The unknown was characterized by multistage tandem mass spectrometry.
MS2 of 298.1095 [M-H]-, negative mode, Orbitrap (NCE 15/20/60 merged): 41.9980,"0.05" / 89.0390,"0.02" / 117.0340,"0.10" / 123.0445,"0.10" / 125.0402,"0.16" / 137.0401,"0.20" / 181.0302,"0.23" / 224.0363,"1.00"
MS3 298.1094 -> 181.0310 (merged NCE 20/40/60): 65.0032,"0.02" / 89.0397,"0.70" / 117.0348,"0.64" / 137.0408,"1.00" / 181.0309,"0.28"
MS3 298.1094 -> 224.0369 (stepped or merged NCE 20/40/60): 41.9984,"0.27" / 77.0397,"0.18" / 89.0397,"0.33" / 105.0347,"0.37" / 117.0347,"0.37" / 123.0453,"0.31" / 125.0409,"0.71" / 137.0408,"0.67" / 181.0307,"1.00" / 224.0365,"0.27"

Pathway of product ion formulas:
C14H17FNO5- -(C5H11NO2)-> C9H6FO3-
C14H17FNO5- -(C4H10O)-> C10H7FNO4-
Which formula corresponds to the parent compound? C14H18FNO5. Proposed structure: CC(C)(C)OC(=O)NC(Cc1ccc(O)c(F)c1)C(=O)O. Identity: N-Boc-3-Fluoro-L-tyrosine.
